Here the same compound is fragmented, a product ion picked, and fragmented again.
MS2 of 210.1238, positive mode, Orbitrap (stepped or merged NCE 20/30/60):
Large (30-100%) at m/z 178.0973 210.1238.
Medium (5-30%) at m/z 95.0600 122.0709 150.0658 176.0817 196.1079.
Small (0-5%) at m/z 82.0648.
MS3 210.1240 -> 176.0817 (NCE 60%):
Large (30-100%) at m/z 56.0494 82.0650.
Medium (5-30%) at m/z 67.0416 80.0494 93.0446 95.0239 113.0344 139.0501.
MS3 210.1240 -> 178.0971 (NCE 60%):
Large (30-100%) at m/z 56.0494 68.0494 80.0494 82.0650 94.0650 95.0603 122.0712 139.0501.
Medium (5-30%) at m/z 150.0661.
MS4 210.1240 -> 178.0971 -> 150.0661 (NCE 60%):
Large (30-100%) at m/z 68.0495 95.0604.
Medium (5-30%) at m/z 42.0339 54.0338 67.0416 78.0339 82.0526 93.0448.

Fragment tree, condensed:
C10H16N3O2+ -(CH6O)-> C9H10N3O+
C10H16N3O2+ -(CH4O)-> C9H12N3O+ -(C2H4)-> C7H8N3O+
Adduct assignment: [M+H]+
Based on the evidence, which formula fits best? C10H15N3O2
2D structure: C1CC(c2ncc(C(=O)OC)[nH]2)CCN1
